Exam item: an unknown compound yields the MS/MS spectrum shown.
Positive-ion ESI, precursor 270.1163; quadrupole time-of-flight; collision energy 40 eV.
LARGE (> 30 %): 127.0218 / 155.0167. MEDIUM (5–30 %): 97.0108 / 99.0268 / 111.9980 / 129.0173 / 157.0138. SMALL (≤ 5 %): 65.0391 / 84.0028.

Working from [M+H]+: M = 270.1163 - 1.0073 = 269.1090 Da.
Candidates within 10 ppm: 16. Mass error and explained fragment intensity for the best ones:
C11H13F2N5O +0.8 ppm, 87%
C13H19NO3S +1.7 ppm, 95%
C10H17F2NO5 +5.7 ppm, 90%
Top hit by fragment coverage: C13H19NO3S [+1.7 ppm, RDBE 5]
How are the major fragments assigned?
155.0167 C7H7O2S+, loss of C6H13NO
127.0218 C6H7OS+, loss of C7H13NO2
111.9980 C5H4OS+, loss of C8H16NO2
99.0268 C5H7S+, loss of C8H13NO3
97.0108 C5H5S+, loss of C8H15NO3
Matched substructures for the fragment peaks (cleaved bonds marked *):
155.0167 *Cc1ccc(C(=O)OC)s1
127.0218 *Cc1ccc(C(*)=O)s1
111.9980 *C(=O)c1ccc(*)s1
99.0268 *Cc1ccc(*)s1
ID: s1c(CNC2CCCCC2O)ccc1C(=O)OC  FORMULA: C13H19NO3S
